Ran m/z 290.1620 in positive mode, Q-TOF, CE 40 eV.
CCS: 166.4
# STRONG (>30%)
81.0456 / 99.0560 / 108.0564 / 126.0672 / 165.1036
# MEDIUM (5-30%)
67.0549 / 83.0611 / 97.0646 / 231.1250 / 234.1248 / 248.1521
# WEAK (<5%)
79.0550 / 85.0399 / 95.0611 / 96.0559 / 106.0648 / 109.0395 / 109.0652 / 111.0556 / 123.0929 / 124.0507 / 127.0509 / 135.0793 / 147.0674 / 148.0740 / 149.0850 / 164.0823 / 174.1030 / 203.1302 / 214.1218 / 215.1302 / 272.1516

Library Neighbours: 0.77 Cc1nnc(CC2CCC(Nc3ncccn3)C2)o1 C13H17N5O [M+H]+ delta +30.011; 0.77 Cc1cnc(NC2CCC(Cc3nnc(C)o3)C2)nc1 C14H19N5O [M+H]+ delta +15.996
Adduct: [M+H]+
Candidate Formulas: C14H19N5O2 (+2.9 ppm), C14H27NOS2 (+4.6 ppm), C8H21F2N5O4 (-5.0 ppm), C9H17F2N9 (-9.6 ppm); 13 CHNOPSFCl formulas within 10 ppm
Formula: C14H19N5O2
Precursor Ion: C14H20N5O2+
Fragments: 248.1521 C12H18N5O+; 165.1036 C9H13N2O+; 126.0672 C5H8N3O+; 108.0564 C5H6N3+; 99.0560 C4H7N2O+; 83.0611 C4H7N2+; 81.0456 C4H5N2+; 67.0549 C5H7+
Smiles: Cc1nnc(CC2CCC(Nc3nccc(CO)n3)C2)o1
